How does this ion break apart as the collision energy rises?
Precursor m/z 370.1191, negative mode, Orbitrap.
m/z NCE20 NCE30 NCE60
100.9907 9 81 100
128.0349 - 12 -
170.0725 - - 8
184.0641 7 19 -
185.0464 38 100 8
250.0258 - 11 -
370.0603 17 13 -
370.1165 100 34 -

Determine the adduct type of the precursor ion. [M-H]-. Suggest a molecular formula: C17H18ClN7O. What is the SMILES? c1(NC(=O)c2nn(C3CCNCC3)cc2Cl)cn[nH]c1-c1ccccn1.
